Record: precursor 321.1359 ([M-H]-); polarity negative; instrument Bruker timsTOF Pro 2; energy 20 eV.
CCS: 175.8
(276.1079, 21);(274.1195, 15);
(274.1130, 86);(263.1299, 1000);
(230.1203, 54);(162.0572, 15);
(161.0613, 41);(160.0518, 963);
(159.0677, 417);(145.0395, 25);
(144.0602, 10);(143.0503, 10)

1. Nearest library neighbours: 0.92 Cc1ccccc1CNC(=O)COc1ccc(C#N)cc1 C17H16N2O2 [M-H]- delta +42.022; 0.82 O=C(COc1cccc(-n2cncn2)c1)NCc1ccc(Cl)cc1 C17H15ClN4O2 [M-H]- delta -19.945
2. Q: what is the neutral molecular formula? C18H18N4O2
3. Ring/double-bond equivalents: 12
4. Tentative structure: Cc1ccccc1CNC(=O)COc1cccc(-n2cncn2)c1
